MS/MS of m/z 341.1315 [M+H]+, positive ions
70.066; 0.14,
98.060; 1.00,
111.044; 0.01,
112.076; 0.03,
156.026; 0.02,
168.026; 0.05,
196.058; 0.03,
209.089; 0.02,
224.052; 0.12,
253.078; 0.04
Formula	C16H18F2N2O4
Smiles	CCOC(=O)c1cc(F)c(F)cc1NC(=O)C1CCN(C(C)=O)C1
Instrument	Bruker timsTOF Pro 2
Collision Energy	40 eV
Ccs	185.4
